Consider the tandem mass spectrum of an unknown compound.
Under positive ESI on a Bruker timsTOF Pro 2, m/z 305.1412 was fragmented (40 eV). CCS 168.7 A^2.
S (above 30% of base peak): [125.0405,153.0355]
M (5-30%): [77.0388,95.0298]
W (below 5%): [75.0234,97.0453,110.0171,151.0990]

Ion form [M+H]+; neutral M computed as 305.1412 - 1.0073 = 304.1339.
35 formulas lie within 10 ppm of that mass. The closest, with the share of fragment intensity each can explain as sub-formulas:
C8H17FN10S -1.0 ppm, 100%
C15H17FN4O2 +1.2 ppm, 100%
C12H18F2N4O3 -2.5 ppm, 100%
C10H18ClFN8 +4.0 ppm, 100%
In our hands C15H17FN4O2 and C8H17FN10S covered the product ions equally; we went with C15H17FN4O2 (+1.2 ppm, RDBE 9).
How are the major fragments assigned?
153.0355 C8H6FO2+, loss of C7H12N4
125.0405 C7H6FO+, loss of C8H12N4O
97.0453 C6H6F+, loss of C9H12N4O2
95.0298 C6H4F+, loss of C9H14N4O2
77.0388 C6H5+, loss of C9H13FN4O2; phenyl
We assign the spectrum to 1-(4-fluoro-3-methoxybenzoyl)-2-(1H-1,2,4-triazol-3-yl)piperidine, formula C15H17FN4O2, SMILES COc1cc(C(=O)N2CCCCC2c2nc[nH]n2)ccc1F.
